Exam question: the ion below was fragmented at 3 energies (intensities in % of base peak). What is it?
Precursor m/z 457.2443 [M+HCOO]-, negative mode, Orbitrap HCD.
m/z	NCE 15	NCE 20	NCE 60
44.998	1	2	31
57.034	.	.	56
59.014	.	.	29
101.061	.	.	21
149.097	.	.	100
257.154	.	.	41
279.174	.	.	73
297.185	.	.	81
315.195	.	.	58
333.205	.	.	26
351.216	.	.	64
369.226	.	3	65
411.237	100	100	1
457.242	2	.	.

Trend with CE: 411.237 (C22H35O7-) dominant early, 149.097 (C10H13O-) dominant late.
{"formula": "C22H36O7", "class": "Lipids and lipid-like molecules > Prenol lipids > Diterpenoids", "smiles": "CC(=O)OC1C2CCC3C(C)(O)C4CC(O)C(C)(C)C4(O)C(O)CC13CC2(C)O", "name": "Grayanotoxin i"}
